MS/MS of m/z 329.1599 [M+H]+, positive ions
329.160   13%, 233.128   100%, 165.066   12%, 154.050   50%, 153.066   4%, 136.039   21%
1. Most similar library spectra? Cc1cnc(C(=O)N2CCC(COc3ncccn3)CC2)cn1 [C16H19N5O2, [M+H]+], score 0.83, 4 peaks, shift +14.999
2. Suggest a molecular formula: C17H20N4O3
3. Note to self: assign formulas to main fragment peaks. 233.128 C13H17N2O2+; 165.066 C8H9N2O2+; 153.066 C7H9N2O2+; 136.039 C7H6NO2+
4. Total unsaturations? 10
5. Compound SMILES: Cn1cccc(C(=O)N2CCC(COc3ncccn3)CC2)c1=O
6. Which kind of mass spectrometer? Orbitrap ID-X
7. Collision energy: NCE 20%
